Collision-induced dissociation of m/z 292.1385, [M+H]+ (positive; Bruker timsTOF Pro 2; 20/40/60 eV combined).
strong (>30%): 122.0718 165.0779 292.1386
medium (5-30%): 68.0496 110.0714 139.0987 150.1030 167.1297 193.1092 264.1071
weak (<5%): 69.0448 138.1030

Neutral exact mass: 291.1307. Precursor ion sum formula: C11H17F3N5O+. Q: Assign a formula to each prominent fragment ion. 193.1092 C9H13N4O+; 165.0779 C7H9N4O+; 122.0718 C6H8N3+. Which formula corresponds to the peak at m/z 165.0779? C7H9N4O+. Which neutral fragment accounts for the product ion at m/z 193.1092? C2H4F3N. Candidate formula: C11H16F3N5O. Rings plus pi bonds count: 5. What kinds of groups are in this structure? urea; trifluoromethyl. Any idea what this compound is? 1-[(5-cyclobutyl-4-methyl-4H-1,2,4-triazol-3-yl)methyl]-3-(2,2,2-trifluoroethyl)urea. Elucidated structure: FC(F)(F)CNC(=O)NCc1nnc(C2CCC2)n1C.
